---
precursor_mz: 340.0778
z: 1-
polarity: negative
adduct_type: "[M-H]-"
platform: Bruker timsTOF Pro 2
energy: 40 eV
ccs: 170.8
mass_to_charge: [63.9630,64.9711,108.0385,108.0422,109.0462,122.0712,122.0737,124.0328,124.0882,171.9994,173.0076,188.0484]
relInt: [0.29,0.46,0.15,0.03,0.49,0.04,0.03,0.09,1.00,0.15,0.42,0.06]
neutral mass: 341.0846
formula: C14H16FN3O4S
smiles: CCN(c1cnn(C)c1)S(=O)(=O)c1cc(F)c(C)c(C(=O)O)c1
name: 5-[ethyl(1-methyl-1H-pyrazol-4-yl)sulfamoyl]-3-fluoro-2-methylbenzoic acid
